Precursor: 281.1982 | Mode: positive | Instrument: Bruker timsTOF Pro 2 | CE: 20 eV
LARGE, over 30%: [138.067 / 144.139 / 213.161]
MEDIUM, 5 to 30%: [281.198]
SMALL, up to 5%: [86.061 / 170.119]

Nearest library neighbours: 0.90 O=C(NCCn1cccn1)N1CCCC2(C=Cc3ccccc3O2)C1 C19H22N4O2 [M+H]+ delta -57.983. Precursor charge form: [M+H]+. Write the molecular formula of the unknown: C14H24N4O2. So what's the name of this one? 2-(propan-2-yl)-N-[2-(1H-pyrazol-1-yl)ethyl]-1,4-oxazepane-4-carboxamide. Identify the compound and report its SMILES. C1(C(C)C)CN(C(=O)NCCn2cccn2)CCCO1.
